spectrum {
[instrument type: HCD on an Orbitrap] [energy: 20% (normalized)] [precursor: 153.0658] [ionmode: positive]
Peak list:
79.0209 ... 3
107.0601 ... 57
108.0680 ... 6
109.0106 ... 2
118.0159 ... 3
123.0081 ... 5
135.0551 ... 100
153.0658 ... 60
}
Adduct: [M+H]+
Neutral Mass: 152.0586
Formula: C7H8N2O2
Fragments: 135.0551 C7H7N2O+, 108.0680 C6H8N2+, 107.0601 C6H7N2+
Smiles: O=C(O)CCc1cnccn1
Name: 3-(Pyrazin-2-yl)propanoic acid
